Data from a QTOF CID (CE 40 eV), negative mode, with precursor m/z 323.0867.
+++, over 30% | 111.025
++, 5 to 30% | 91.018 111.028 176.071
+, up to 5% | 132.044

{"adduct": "[M-H]-", "neutral_mass": "324.0944", "formula": "C15H17FN2O3S", "groups": "amide; alcohol; benzene ring; thiazole; aryl fluoride", "smiles": "CCC(Oc1ccccc1F)C(=O)NCc1nc(CO)cs1", "name": "2-(2-fluorophenoxy)-N-{[4-(hydroxymethyl)-1,3-thiazol-2-yl]methyl}butanamide"}
